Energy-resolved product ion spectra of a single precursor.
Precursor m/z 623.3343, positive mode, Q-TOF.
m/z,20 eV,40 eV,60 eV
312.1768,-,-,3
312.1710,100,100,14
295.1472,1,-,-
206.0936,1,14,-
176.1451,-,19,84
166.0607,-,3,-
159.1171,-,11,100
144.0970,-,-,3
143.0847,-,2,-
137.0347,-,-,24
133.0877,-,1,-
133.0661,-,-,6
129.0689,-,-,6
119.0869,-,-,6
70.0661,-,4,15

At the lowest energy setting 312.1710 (C18H22N3O2+) is the base peak; at the highest, 159.1171 (C12H15+) is.
1. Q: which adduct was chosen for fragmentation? [2M+H]+
2. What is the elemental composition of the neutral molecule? C18H21N3O2
3. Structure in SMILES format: Cc1ccc(C2CCCN2C(=O)c2cc(C(N)=O)c[nH]2)cc1C
